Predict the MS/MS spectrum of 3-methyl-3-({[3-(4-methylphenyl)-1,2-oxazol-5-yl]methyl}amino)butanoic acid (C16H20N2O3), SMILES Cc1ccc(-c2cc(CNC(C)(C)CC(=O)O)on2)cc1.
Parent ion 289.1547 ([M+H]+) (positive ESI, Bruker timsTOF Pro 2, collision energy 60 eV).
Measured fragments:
strong (>30%): 91.0545 [C7H7+]
medium (5-30%): 115.0548 119.0501 144.0808 [C10H10N+] 141.0706 118.0654 [C8H8N+] 117.0702 105.0702 117.0572 [C8H7N+] 143.0733 [C10H9N+]
weak (<5%): 132.0815 [C9H10N+] 127.0543 129.0581 [C9H7N+] 172.0762 [C11H10NO+]
